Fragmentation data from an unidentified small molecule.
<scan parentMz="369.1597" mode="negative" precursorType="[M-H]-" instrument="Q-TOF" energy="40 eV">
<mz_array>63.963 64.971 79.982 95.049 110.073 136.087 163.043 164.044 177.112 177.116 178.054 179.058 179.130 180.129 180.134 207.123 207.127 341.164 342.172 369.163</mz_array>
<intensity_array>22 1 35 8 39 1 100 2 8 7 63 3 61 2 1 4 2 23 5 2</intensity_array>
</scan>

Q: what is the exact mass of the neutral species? 370.1675. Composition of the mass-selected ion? C16H25N4O4S-. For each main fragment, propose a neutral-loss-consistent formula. 341.164 C15H25N4O3S-; 179.130 C9H15N4-; 178.054 C6H12NO3S-; 177.116 C9H13N4-; 163.043 C6H11O3S-; 110.073 C5H8N3-; 79.982 H2NO2S-; 63.963 O2S-. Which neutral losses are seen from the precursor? CO (carbon monoxide) to 341.164. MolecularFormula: C16H26N4O4S. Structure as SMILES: C1(=O)C(NS(=O)(=O)CCC2CCCO2)CCCN1c1cc(C)nn1C. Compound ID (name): N-[1-(1,3-dimethyl-1H-pyrazol-5-yl)-2-oxopiperidin-3-yl]-2-(oxolan-2-yl)ethane-1-sulfonamide.
